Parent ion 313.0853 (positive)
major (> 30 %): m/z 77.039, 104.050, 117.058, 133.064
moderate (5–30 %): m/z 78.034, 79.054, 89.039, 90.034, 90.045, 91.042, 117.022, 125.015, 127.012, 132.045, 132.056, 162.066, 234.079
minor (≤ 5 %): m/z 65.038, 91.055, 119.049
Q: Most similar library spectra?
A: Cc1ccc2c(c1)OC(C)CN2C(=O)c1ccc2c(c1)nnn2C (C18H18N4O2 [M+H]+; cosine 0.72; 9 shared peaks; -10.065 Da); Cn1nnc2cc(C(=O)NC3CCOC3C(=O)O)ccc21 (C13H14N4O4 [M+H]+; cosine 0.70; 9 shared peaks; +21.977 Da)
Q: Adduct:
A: [M+H]+
Q: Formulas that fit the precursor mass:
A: C16H13ClN4O (+0.8 ppm), C13H13F5O3 (-1.5 ppm), C12H14FN4O3P (-2.3 ppm), C9H9F5N6O (+7.1 ppm), C12H17N4O2PS (-9.5 ppm); 72 CHNOPSFCl formulas within 10 ppm
Q: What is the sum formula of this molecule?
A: C16H13ClN4O
Q: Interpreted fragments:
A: 132.056 C7H6N3+; 125.015 C7H6Cl+; 117.058 C8H7N+; 104.050 C7H6N+; 77.039 C6H5+
Q: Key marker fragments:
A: 125.015 = chlorobenzyl; 91.055 = benzyl/tropylium; 77.039 = phenyl
Q: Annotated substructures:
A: amide; benzene ring; aryl chloride
Q: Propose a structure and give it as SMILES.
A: Cn1nnc2cc(C(=O)N3Cc4cccc(Cl)c4C3)ccc21
Q: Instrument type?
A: Bruker timsTOF Pro 2
Q: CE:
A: 60 eV
Q: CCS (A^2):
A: 177.4
